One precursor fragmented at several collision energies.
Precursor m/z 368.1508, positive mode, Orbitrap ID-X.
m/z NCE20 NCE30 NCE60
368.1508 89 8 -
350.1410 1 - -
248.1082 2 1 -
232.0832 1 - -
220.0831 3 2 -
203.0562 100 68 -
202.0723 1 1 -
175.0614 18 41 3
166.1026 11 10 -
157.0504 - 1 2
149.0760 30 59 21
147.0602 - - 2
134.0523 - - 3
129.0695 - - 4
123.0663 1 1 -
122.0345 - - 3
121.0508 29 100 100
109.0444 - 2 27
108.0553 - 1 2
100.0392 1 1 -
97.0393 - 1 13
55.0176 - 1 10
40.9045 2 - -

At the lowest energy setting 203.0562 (C9H7N4O2+) is the base peak; at the highest, 121.0508 (C5H5N4+) is.
Q: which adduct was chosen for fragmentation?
[M+H]+
Peak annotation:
203.0562 C9H7N4O2+; 175.0614 C8H7N4O+; 166.1026 C10H13FN+; 149.0760 C10H10F+; 121.0508 C5H5N4+; 109.0444 C7H6F+; 97.0393 C4H5N2O+
What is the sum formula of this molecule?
C19H18FN5O2
Annotated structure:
O=C(CCc1nc(-c2ncccn2)no1)N1CCCC1c1cccc(F)c1
